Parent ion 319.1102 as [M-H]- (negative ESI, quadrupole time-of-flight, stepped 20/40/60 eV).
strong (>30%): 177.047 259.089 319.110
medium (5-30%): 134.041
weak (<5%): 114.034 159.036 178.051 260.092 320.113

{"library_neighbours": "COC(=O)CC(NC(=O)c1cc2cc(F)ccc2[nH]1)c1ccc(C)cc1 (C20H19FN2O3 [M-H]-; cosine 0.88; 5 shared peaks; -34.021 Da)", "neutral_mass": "320.1172", "candidate_formulas": "C16H17FN2O4 (+0.8 ppm), C12H24F3O2PS (-3.7 ppm), C10H18FN6O3P (+4.0 ppm), C13H21FN2O4S (-9.8 ppm), C19H19ClF2 (+9.8 ppm); 59 CHNOPSFCl formulas within 10 ppm", "formula": "C16H17FN2O4", "fragments": "259.089 C14H12FN2O2-, 177.047 C9H6FN2O-, 134.041 C8H5FN-", "smiles": "C1CC(O)(C(=O)OC)CCN1C(=O)c1cc2cc(F)ccc2[nH]1"}
